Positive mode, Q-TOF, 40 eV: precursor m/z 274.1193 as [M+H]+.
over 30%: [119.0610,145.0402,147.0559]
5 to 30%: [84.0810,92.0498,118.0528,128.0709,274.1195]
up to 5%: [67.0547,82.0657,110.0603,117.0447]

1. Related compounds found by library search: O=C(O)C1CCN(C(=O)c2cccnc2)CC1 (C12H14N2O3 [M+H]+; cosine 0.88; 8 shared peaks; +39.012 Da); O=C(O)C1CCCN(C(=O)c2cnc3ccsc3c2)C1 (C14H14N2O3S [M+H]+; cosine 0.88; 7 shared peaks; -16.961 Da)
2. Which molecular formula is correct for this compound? C14H15N3O3
3. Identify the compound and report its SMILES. O=C(O)C1CCCN(C(=O)c2c[nH]c3ncccc23)C1
